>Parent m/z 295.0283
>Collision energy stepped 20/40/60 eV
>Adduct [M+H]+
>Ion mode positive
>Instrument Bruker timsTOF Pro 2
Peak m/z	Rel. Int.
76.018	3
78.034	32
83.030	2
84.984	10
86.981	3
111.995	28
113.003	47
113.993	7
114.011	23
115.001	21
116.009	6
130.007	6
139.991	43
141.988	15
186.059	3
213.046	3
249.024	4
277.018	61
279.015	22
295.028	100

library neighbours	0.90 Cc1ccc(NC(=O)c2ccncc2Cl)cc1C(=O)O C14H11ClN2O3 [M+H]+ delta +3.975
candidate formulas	C13H8ClFN2O3 (+0.9 ppm), C9H9F3N4S2 (-3.6 ppm), C11H7FN4O3S (-4.3 ppm); 71 CHNOPSFCl formulas within 10 ppm
formula	C13H8ClFN2O3
fragments	277.018 C13H7ClFN2O2+, 249.024 C12H7ClFN2O+, 213.046 C12H6FN2O+, 186.059 C11H7FN2+, 114.011 C5H5ClN+, 78.034 C5H4N+
groups	carboxylic acid; amide; benzene ring; pyridine; aryl fluoride; aryl chloride
smiles	O=C(O)c1cc(NC(=O)c2ccncc2Cl)ccc1F
name	5-(3-chloropyridine-4-amido)-2-fluorobenzoic acid
